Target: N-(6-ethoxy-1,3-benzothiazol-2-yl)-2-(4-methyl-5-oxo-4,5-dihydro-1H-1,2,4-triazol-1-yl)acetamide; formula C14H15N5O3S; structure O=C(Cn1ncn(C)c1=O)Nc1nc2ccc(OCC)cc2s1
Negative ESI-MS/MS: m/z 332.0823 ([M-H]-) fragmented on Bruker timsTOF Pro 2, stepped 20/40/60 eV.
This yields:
m/z = 332.082 I = 100 | m/z = 303.044 I = 86 | m/z = 190.992 I = 76 | m/z = 162.997 I = 46 | m/z = 135.986 I = 30 | m/z = 164.005 I = 29 | m/z = 193.044 I = 22 | m/z = 248.051 I = 4 | m/z = 108.975 I = 3 | m/z = 219.010 I = 3
Ion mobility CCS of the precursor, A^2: 183.9
